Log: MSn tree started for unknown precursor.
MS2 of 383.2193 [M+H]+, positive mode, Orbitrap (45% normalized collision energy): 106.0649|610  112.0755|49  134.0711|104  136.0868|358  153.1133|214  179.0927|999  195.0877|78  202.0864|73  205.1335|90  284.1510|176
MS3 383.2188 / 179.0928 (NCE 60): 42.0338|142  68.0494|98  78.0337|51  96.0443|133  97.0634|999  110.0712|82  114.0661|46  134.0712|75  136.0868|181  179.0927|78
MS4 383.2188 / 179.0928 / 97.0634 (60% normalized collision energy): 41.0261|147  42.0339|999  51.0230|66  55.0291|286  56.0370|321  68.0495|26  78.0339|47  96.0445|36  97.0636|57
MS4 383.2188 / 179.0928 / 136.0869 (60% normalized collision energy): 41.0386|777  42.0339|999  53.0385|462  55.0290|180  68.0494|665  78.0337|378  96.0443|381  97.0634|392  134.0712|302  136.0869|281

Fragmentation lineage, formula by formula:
C20H27N6O2+, minus C12H16N2O gives C8H11N4O+, minus C4H4NO gives C4H7N3+
C20H27N6O2+, minus C12H16N2O gives C8H11N4O+, minus CHNO gives C7H10N3+
Question: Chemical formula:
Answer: C20H26N6O2
Question: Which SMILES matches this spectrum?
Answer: n1nc2n(c1C)CC(NC(=O)Nc1cccc(CN3CCCCC3=O)c1)CC2
